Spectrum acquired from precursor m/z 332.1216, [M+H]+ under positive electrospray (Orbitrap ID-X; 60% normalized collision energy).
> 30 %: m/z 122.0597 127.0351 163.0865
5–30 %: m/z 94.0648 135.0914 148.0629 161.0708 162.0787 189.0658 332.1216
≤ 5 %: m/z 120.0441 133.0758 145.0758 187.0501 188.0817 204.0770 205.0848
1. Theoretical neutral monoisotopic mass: 331.1132
2. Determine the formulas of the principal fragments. 163.0865 C9H11N2O+, 148.0629 C8H8N2O+, 127.0351 C7H5F2+
3. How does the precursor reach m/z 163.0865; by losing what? C8H5F2NO
4. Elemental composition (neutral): C17H15F2N3O2
5. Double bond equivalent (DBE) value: 11
6. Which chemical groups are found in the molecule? amide, benzene ring, pyridine, aryl fluoride
7. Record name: N-[(3,5-DIFLUOROPHENYL)METHYL]-1,5-DIMETHYL-4-OXO-1H,4H,5H-PYRROLO[3,2-C]PYRIDINE-2-CARBOXAMIDE
8. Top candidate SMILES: Cn1ccc2c(cc(C(=O)NCc3cc(F)cc(F)c3)n2C)c1=O
